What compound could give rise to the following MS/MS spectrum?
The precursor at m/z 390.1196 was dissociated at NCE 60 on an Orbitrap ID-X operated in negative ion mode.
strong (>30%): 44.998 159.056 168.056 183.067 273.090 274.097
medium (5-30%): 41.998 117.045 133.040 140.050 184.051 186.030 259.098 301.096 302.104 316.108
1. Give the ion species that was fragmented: [M+HCOO]-
2. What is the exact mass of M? 345.1226
3. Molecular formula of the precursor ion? C20H16N5O4-
4. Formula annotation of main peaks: 302.104 C17H12N5O-; 117.045 C7H5N2-; 41.998 CNO-
5. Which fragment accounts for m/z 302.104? C17H12N5O-
6. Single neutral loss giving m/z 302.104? C3H4O3
7. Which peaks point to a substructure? 41.998 = cyanate
8. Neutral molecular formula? C19H15N5O2
9. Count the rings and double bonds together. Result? 15
10. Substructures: amide; benzene ring; pyrazole
11. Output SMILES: n1ccc(-c2cccc(-c3noc(-c4cccc(NC(C)=O)c4)n3)c2)[nH]1
12. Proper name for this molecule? N-(3-{3-[3-(1H-PYRAZOL-5-YL)PHENYL]-1,2,4-OXADIAZOL-5-YL}PHENYL)ACETAMIDE
